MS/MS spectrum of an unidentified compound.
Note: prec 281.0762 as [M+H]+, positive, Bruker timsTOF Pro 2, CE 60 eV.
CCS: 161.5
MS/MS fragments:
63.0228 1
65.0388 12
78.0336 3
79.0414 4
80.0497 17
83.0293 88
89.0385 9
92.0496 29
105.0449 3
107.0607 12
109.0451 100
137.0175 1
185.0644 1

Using [M+H]+, the arithmetic 281.0762 - 1.0073 gives 280.0689 Da for M.
Formula: C13H13FN2O2S, +2.7 ppm, RDBE 8 (one of 43 candidates at 10 ppm).
Assign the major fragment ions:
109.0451 C7H6F+, loss of C6H8N2O2S; fluorobenzyl
107.0607 C6H7N2+, loss of C7H7FO2S
105.0449 C6H5N2+, loss of C7H9FO2S
92.0496 C6H6N+, loss of C7H8FNO2S
89.0385 C7H5+, loss of C6H9FN2O2S
80.0497 C5H6N+, loss of C8H8FNO2S
79.0414 C5H5N+, loss of C8H9FNO2S
Annotation: Cc1cc(S(=O)(=O)NCc2ccccn2)ccc1F, C13H13FN2O2S
